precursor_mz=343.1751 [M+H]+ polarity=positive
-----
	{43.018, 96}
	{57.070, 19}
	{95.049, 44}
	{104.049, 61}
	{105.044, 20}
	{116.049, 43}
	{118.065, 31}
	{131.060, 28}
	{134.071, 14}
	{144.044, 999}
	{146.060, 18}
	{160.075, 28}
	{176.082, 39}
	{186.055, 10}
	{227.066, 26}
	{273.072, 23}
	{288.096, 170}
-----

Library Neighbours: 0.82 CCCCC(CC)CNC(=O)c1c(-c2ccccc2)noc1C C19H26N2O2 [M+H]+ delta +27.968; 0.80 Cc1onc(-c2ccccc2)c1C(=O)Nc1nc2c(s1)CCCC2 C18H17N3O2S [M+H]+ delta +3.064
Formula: C18H22N4O3
Fragments: 176.082 C9H10N3O+, 144.044 C9H6NO+, 118.065 C8H8N+, 116.049 C8H6N+, 95.049 C6H7O+
Smiles: Cc1onc(-c2ccccc2)c1C(=O)NNC(=O)NC1CCCCC1
Name: N-cyclohexyl-2-[(5-methyl-3-phenylisoxazol-4-yl)carbonyl]hydrazinecarboxamide
Instrument: Orbitrap ID-X
Collision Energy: 60% (normalized)
